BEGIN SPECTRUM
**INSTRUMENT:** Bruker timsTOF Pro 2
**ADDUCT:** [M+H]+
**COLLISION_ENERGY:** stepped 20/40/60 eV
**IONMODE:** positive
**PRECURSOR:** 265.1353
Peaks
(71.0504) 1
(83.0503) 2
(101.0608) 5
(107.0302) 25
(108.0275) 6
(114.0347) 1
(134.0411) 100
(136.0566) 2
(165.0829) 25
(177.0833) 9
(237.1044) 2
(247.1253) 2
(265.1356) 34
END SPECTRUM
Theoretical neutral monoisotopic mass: 264.1274
Precursor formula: C14H18FN2O2+
Write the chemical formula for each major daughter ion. 177.0833 C10H10FN2+; 165.0829 C9H10FN2+; 134.0411 C8H5FN+; 107.0302 C7H4F+; 101.0608 C5H9O2+
Label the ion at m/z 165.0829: C9H10FN2+
Precursor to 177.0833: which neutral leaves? C4H8O2
Which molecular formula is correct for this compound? C14H17FN2O2
Anyone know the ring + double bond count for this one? 7
Does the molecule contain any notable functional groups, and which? alcohol; tertiary amine; nitrile; benzene ring; aryl fluoride
Best-matching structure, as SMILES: c1c(CN(C)C2(CO)CCOC2)ccc(F)c1C#N
